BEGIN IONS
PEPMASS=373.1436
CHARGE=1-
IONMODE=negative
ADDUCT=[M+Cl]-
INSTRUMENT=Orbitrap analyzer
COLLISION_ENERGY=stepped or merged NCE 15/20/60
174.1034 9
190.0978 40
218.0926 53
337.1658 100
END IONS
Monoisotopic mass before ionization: 338.1743. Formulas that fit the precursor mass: C19H22N4O2 (-0.2 ppm), C9H20F2N10O2 (+1.0 ppm), C14H23ClN8 (+2.3 ppm), C14H22F4N4O (+3.6 ppm); 19 CHNOPSFCl formulas within 5 ppm. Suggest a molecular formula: C19H22N4O2. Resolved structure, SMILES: Cc1ccc(N2CC(C(=O)Nc3c4c(nn3C)CCC4)CC2=O)cc1.
